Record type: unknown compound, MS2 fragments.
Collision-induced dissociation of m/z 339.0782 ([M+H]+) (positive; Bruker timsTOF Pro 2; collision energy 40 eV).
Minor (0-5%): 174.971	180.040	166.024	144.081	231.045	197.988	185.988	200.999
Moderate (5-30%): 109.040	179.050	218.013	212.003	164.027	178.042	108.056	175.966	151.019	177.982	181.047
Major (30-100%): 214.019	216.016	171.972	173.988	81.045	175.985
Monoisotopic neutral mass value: 338.0701. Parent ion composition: C15H17Cl2N4O+. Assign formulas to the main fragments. 214.019 C10H10Cl2N+; 212.003 C10H8Cl2N+; 178.042 C10H9ClN+; 173.988 C7H6Cl2N+; 171.972 C7H4Cl2N+; 164.027 C9H7ClN+; 109.040 C5H5N2O+; 81.045 C4H5N2+. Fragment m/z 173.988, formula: C7H6Cl2N+. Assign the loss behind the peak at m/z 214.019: C5H7N3O. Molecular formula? C15H16Cl2N4O. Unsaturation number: 9. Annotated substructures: amide; aniline nitrogen; benzene ring; pyrrolidine; pyrazole; aryl chloride. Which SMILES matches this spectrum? O=C(Cn1cccn1)NC1CCN(c2ccc(Cl)cc2Cl)C1.
